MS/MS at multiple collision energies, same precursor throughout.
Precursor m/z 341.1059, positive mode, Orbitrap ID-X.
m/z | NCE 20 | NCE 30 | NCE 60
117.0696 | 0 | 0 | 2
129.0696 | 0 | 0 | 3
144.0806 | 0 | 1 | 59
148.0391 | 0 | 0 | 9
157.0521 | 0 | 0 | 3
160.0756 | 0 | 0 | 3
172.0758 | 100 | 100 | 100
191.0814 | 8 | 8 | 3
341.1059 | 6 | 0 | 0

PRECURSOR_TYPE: [M+H]+. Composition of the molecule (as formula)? C19H17ClN2O2. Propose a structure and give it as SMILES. Cc1ccc2cc(CN(C)C(=O)c3cccc(Cl)c3)c(=O)[nH]c2c1.
